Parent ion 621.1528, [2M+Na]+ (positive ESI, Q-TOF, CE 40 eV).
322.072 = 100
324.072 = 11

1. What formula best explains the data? C13H17NO5S
2. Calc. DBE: 6
